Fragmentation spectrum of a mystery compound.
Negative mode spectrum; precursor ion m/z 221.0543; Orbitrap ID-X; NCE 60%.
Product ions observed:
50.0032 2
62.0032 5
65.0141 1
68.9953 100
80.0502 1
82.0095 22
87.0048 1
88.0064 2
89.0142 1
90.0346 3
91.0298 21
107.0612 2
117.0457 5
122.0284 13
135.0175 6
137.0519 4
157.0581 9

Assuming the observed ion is [M-H]-, M is 221.0543 + 1.0073 = 222.0616 Da.
Within 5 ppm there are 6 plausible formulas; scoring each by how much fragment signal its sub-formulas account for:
C8H9F3N2O2 -0.2 ppm, 96%
C9H13F2O2P -2.5 ppm, 17%
C11H8F2N2O +5.0 ppm, 46%
Peak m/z 68.9953 is consistent with CF3-, a subformula of C8H9F3N2O2 but not of C11H8F2N2O.
Since C8H9F3N2O2 explains more fragment intensity than any rival, it was chosen (-0.2 ppm, RDBE 4).
Reading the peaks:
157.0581 C7H7F2N2-, loss of CHFO2
137.0519 C7H6FN2-, loss of CH2F2O2
135.0175 C4H2F3N2-, loss of C4H6O2
117.0457 C7H5N2-, loss of CH3F3O2
91.0298 C5H3N2-, loss of C3H5F3O2
68.9953 CF3-, loss of C7H8N2O2
Explained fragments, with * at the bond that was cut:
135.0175 *n1ccc(C(F)(F)F)n1
68.9953 *C(F)(F)F
It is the C8H9F3N2O2 compound drawn as CCC(C(=O)O)n1ccc(C(F)(F)F)n1.
